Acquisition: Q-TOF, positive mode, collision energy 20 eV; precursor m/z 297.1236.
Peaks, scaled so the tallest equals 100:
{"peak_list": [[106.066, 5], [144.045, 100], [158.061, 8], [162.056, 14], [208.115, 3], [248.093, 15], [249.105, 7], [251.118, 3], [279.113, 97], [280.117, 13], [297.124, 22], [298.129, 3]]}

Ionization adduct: [M+H]+. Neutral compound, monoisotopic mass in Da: 296.1161. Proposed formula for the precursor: C17H17N2O3+. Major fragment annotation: 279.113 C17H15N2O2+; 249.105 C16H13N2O+; 162.056 C9H8NO2+; 144.045 C9H6NO+; 106.066 C7H8N+. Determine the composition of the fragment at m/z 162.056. C9H8NO2+. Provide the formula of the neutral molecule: C17H16N2O3. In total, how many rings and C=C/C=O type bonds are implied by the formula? 11. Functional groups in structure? amide; alcohol; methoxy; benzene ring; indole. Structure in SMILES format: COc1ccc(NC(=O)c2cccc3cc[nH]c23)cc1CO.
